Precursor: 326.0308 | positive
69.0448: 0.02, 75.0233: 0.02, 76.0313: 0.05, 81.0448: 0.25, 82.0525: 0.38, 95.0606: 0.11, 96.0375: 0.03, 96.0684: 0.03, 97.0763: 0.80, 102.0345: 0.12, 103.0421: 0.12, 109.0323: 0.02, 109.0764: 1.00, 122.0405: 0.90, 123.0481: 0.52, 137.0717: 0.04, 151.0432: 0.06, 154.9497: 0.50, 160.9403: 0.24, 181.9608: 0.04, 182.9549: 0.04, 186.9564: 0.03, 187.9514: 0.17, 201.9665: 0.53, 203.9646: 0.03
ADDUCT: [M+H]+
NEUTRAL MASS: 325.0226
FORMULA: C13H13BrFN3O
RDBE: 8
GROUPS: amide, benzene ring, imidazole, aryl fluoride, aryl bromide
SMILES: CCc1nccn1CC(=O)Nc1ccc(Br)cc1F
INSTRUMENT: Bruker timsTOF Pro 2
COLLISION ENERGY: 60 eV
CCS: 168.8
